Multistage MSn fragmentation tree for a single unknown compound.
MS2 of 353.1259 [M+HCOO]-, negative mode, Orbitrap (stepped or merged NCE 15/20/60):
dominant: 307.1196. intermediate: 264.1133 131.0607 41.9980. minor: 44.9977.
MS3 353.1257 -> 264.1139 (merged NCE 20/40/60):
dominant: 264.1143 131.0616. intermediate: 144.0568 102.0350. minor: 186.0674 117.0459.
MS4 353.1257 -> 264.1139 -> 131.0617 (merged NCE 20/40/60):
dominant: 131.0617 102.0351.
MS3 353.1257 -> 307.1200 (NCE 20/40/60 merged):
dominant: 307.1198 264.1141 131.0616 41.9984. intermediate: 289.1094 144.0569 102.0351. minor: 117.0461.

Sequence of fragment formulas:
C18H17N4O4- -(C2H3NO3)-> C16H14N3O- -(C8H7NO)-> C8H7N2-
C18H17N4O4- -(CH2O2)-> C17H15N4O2-
Question: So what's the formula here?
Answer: C17H16N4O2
Question: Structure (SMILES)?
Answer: NC(=O)Cn1c(CNC(=O)c2ccccc2)nc2ccccc21
